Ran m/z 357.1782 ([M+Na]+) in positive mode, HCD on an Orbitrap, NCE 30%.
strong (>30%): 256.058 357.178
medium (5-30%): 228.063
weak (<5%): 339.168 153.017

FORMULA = C18H26N2O4
GROUPS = carboxylic acid; amide; benzene ring
SMILES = CCCN(CCC)C(=O)C(CCC(=O)O)NC(=O)c1ccccc1
NAME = proglumide
